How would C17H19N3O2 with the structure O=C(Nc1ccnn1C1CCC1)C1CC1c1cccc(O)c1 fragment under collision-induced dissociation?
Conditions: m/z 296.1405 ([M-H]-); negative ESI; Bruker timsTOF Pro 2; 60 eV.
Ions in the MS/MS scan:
+++, >30%: 133.0661 [C9H9O-] / 82.0416 [C3H4N3-]
++, 5-30%: 117.0338 [C8H5O-] / 131.0497 [C9H7O-] / 158.0363 / 130.0426 [C7H4N3-] / 159.0446 [C10H7O2-] / 107.0488 [C7H7O-] / 108.0203 [C4H2N3O-] / 92.0265 [C4H2N3-] / 105.0711 [C8H9-] / 103.0550 [C8H7-] / 108.0567 [C5H6N3-]
+, <5%: 106.0420 [C5H4N3-] / 93.0344 [C6H5O-] / 77.0400 [C6H5-]
CCS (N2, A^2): 181.4
